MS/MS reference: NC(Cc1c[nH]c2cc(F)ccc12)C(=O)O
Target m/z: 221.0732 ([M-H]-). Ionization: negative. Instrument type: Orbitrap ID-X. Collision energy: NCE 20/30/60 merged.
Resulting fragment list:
134.041 100 C8H5FN-
221.073 95 C11H10FN2O2-
177.083 63 C10H10FN2-
160.056 39 C10H7FN-
74.024 30 C2H4NO2-
72.009 8 C2H2NO2-
147.048 7 C9H6FN-
148.057 5 C9H7FN-
204.047 5 C11H7FNO2-
91.019 3
150.072 3 C9H9FN-
